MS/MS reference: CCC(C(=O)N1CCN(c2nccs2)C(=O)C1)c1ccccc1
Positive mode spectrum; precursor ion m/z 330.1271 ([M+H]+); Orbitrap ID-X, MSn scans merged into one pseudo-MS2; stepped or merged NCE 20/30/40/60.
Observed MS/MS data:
+++, over 30%:
91.0540 [C7H7+], 119.0853 [C9H11+], 184.0537 [C7H10N3OS+]
++, 5 to 30%:
56.0494 [C3H6N+], 58.9949, 65.0384, 85.0520 [C4H7NO+], 101.0166 [C3H5N2S+], 127.0323 [C5H7N2S+], 156.0588 [C6H10N3S+], 190.1224 [C12H16NO+], 330.1269 [C17H20N3O2S+]
+, up to 5%:
51.0229 [C4H3+], 63.0228, 100.0214, 196.0767
